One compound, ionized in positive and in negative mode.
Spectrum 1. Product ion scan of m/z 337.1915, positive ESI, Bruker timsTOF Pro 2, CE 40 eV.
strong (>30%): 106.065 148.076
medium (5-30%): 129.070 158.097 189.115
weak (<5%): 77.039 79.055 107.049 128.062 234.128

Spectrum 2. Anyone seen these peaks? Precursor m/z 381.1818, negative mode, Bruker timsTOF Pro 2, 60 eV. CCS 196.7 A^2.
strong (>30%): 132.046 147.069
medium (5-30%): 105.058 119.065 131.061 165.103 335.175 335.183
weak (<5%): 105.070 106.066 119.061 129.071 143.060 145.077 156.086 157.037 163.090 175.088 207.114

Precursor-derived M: 336.1842 from 337.1915 as [M+H]+; 336.1836 from 381.1818 as [M+HCOO]-.
{"formula": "C21H24N2O2", "fragments": "from the [M+H]+ precursor, 189.115 C12H15NO+; 158.097 C11H12N+; 148.076 C9H10NO+; 129.070 C10H9+; 106.065 C7H8N+", "smiles": "c1ccc2c(c1)CCC21CN(Cc2cccc(NC(C)=O)c2)CCO1"}
